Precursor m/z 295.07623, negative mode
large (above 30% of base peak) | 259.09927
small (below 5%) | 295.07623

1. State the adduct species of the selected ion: [M+Cl]-
2. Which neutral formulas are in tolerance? C13H21FS2 (-0.2 ppm), C9H18F2O6 (-1.2 ppm), C13H13FN4O (-2.0 ppm), C16H12N4 (+2.4 ppm), C5H15ClF2N8 (-3.1 ppm); 10 CHNOPSFCl formulas within 5 ppm
3. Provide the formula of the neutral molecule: C13H13FN4O
4. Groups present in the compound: amide, benzene ring, aryl fluoride
5. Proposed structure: O=C(NCc1ncn[nH]1)C1CC1c1ccc(F)cc1
6. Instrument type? Orbitrap ID-X
7. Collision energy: 15% (normalized)
